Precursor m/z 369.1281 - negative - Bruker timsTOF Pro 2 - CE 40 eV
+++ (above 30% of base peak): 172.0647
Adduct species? [M-H]-. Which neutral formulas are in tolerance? C20H22N2O3S (+0.7 ppm), C15H25F2O6P (-0.8 ppm), C17H20F2N2O5 (+3.6 ppm), C17H20F6O2 (-3.7 ppm), C14H27ClN2O5S (+6.6 ppm); 102 CHNOPSFCl formulas within 10 ppm. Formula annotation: C20H22N2O3S. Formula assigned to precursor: C20H21N2O3S-. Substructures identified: sulfone, benzene ring. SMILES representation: Cc1ccc(-c2noc(CS(=O)(=O)Cc3ccc(C(C)C)cc3)n2)cc1. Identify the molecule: 3-(4-methylphenyl)-5-({[4-(propan-2-yl)phenyl]methanesulfonyl}methyl)-1,2,4-oxadiazole.
